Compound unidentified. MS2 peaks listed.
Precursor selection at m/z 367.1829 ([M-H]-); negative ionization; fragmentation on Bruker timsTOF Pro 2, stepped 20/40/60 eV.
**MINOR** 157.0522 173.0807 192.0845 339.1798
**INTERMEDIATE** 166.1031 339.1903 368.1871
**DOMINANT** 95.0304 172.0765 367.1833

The [M-H]- assignment implies a neutral mass of 367.1829 + 1.0073 = 368.1902 Da.
Elemental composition C22H25FN2O2 (+0.5 ppm, RDBE 11), picked from 51 formulas within 10 ppm.
So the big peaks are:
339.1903 C21H24FN2O-, loss of carbon monoxide (CO)
172.0765 C11H10NO-, loss of C11H14FNO
166.1031 C10H13FN-, loss of C12H11NO2
95.0304 C6H4F-, loss of C16H20N2O2
Which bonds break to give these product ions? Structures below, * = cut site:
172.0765 *C(=O)NC(c1ccccc1)C1CC1
166.1031 *N(CC)C(C)c1ccc(F)cc1
95.0304 *c1ccc(F)cc1
Compound: c1cc(C(C)N(CC)C(=O)C(=O)NC(c2ccccc2)C2CC2)ccc1F; Formula: C22H25FN2O2
Alternative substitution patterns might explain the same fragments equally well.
